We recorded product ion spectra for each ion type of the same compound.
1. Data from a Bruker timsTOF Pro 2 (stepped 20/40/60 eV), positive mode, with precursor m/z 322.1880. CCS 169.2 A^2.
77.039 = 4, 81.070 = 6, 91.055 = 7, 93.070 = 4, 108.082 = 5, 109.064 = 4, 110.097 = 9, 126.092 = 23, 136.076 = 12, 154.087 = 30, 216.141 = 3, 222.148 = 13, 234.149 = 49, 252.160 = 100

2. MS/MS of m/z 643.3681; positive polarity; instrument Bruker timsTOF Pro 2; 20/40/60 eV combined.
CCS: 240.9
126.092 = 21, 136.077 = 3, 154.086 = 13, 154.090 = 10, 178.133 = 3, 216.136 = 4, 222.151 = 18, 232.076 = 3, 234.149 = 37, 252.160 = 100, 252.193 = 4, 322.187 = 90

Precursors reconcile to 321.1807 from 322.1880 as [M+H]+, 321.1804 from 643.3681 as [2M+H]+.
Formula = C15H23N5O3
Fragments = from the [M+H]+ precursor, 252.160 C14H22NO3+, 234.149 C14H20NO2+, 222.148 C13H20NO2+, 154.087 C8H12NO2+, 126.092 C7H12NO+
Smiles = O=C(CC1(n2cnnn2)CCOCC1)N1CCC2CCC(O)C21
